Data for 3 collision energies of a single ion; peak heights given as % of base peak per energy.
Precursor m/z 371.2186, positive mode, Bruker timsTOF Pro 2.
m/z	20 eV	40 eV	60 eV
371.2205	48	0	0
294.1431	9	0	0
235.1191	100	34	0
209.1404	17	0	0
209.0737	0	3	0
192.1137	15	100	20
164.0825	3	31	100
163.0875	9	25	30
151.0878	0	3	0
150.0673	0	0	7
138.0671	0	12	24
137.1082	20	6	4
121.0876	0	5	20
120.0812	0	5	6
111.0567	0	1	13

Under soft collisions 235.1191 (C11H15N4O2+) leads; under hard collisions 164.0825 (C8H10N3O+) leads.
Adduct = [M+H]+
Formula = C19H26N6O2
Smiles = Cc1cc(CNC(=O)NC2CCCN(c3nccn(C)c3=O)C2)cc(C)n1
